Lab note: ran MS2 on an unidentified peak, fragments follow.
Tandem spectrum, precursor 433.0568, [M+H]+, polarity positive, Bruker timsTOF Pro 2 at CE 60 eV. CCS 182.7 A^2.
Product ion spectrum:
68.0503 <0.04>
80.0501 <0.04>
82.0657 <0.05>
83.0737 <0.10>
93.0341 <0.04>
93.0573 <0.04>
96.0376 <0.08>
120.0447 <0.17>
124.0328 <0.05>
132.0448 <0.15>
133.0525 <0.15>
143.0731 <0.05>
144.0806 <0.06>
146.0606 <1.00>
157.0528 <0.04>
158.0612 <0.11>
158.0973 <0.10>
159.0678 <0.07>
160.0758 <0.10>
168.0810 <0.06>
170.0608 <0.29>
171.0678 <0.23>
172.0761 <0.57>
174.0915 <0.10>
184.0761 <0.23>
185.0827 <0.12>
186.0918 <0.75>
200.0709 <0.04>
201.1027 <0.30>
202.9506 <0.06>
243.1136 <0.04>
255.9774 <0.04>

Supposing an [M+H]+ ion, M works out to 433.0568 - 1.0073 = 432.0495 Da.
The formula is C20H18BrFN2O3 (+2.4 ppm, RDBE 12).
Product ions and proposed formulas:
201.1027 C12H13N2O+, loss of C8H6BrFO2
186.0918 C12H12NO+, loss of C8H7BrFNO2
184.0761 C12H10NO+, loss of C8H9BrFNO2
172.0761 C11H10NO+, loss of C9H9BrFNO2
171.0678 C11H9NO+, loss of C9H10BrFNO2
Which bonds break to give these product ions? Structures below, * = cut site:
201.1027 *N1CCCC(c2nc3ccccc3o2)C1
186.0918 *CCCC(C*)c1nc2ccccc2o1
184.0761 *CCCC(C*)c1nc2ccccc2o1
The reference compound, O=C(COc1ccc(Br)cc1F)N1CCCC(c2nc3ccccc3o2)C1, has the formula C20H18BrFN2O3.
